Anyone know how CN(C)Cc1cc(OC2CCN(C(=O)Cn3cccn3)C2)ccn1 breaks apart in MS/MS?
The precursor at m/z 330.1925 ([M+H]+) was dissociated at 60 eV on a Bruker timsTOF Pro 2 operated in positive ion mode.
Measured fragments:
# s, above 30% of base peak
70.0649; 81.0446; 96.0447
# m, 5-30%
82.0651; 108.0447; 151.0868; 153.1024
# w, below 5%
80.0492; 109.0531; 121.0758
Collision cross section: 166.4
